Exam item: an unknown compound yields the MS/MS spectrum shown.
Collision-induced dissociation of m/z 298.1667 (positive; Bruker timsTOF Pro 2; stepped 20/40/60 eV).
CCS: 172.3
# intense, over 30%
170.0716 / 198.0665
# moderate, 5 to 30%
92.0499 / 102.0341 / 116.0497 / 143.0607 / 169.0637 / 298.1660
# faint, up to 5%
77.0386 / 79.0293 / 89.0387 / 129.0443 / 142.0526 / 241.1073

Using [M+H]+, the arithmetic 298.1667 - 1.0073 gives 297.1594 Da for M.
10 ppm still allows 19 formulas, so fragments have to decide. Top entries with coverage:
C8H21ClFN9 +0.6 ppm, 40%
C16H19N5O +1.6 ppm, 98%
C13H20FN5O2 -2.3 ppm, 14%
C14H24N3O2P -4.0 ppm, 13%
C16H19N5O explains the most fragment signal, so it is taken as the formula (+1.6 ppm, 10 rings plus double bonds).
Interpreting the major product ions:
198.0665 C11H8N3O+, loss of C5H12N2
170.0716 C10H8N3+, loss of C6H12N2O
169.0637 C12H9O+, loss of C4H11N5
143.0607 C9H7N2+, loss of C7H13N3O
116.0497 C8H6N+, loss of C8H14N4O
102.0341 C7H4N+, loss of C9H16N4O
92.0499 C6H6N+, loss of C10H14N4O
89.0387 C7H5+, loss of C9H15N5O
Portions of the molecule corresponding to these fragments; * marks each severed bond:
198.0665 *C(=O)c1cccc(Nc2cnccn2)c1
170.0716 *c1cccc(Nc2cnccn2)c1
92.0499 *Nc1cccc(*)c1
Result: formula C16H19N5O, SMILES CC1CNCCN1C(=O)c1cccc(Nc2cnccn2)c1
